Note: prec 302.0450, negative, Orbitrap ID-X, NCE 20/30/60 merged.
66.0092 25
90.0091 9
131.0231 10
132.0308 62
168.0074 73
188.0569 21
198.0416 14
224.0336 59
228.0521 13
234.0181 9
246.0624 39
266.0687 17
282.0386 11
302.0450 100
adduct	[M-H]-
candidate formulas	C8H15FNO8P (+1.1 ppm), C19H10FNS (+1.6 ppm), C10H11ClFN5O3 (-3.9 ppm); 30 CHNOPSFCl formulas within 5 ppm
formula	C10H11ClFN5O3
fragments	246.0624 C10H8N5O3-; 224.0336 C8H7ClN5O-; 188.0569 C8H6N5O-; 168.0074 C5H3ClN5-; 132.0308 C5H2N5-
rdbe	7
smiles	Nc1nc(Cl)nc2c1ncn2C1OC(CO)C(O)C1F
name	Clofarabine
